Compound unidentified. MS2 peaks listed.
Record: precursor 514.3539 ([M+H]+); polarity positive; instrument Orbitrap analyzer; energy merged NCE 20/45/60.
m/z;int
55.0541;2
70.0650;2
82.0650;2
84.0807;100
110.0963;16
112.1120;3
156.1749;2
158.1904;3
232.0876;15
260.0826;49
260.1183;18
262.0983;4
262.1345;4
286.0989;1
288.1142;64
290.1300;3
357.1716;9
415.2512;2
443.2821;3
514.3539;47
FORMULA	C32H43N5O
SMILES	C(CCc1c(-c2ccc(C#N)cc2)nc2ccc(C(=O)N(CCC(C)C)CCC(C)C)cn12)N1CCCC1
